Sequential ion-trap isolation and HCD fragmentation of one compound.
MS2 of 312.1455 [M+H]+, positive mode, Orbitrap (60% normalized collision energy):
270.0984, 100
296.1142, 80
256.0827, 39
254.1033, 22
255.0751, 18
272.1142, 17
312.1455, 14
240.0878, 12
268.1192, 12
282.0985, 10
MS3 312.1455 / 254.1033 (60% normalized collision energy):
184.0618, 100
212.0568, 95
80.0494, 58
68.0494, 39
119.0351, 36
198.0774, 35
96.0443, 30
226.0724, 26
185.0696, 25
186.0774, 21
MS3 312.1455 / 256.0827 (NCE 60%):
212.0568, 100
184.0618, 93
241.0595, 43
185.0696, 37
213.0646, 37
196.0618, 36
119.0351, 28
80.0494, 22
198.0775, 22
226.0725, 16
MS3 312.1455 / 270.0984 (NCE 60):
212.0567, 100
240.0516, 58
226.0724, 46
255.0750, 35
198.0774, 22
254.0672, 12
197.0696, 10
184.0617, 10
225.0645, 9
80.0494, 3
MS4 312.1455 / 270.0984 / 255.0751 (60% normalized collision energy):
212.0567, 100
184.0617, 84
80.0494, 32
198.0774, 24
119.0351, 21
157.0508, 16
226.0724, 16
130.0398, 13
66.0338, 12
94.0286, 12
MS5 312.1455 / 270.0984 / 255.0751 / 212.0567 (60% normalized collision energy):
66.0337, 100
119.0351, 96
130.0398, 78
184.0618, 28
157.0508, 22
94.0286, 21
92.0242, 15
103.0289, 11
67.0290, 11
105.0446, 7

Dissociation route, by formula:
C16H18N5O2+, minus C3H6O gives C13H12N5O+
C16H18N5O2+, minus C4H8 gives C12H10N5O2+
C16H18N5O2+, minus C3H6 gives C13H12N5O2+, minus CH3 gives C12H9N5O2+
{"formula": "C16H17N5O2", "name": "9-cyclopropyl-N-(3,5-dimethoxyphenyl)-9H-purin-6-amine", "smiles": "COc1cc(Nc2ncnc3c2ncn3C2CC2)cc(OC)c1"}
